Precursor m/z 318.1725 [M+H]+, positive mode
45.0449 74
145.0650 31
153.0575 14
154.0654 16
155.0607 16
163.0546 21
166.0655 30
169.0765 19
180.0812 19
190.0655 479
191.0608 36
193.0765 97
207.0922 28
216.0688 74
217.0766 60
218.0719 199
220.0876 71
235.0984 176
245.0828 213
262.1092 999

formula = C19H19N5
fragments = 262.1092 C15H12N5+; 245.0828 C15H9N4+
smiles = CC(C)(C)n1nc(-c2cccc3ccccc23)c2c(N)ncnc21
instrument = Orbitrap ID-X
collision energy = NCE 60%
